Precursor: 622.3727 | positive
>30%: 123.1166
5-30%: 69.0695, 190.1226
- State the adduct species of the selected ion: [M+H-H2O]+
- From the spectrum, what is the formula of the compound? C37H53NO8
- Diagnostic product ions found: 69.0695 = prenyl cation
- Class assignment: Macrolides and analogues / Milbemycins
- What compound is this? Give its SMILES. CON=C1CC2(CC3CC(CC=C(C)CC(C)C=CC=C4COC5C(O)C(C)=CC(C(=O)O3)C45O)O2)OC(C(C)=CC(C)C)C1C
- What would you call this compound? Moxidectin
- MS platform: Orbitrap ID-X
- CE: 20% (normalized)
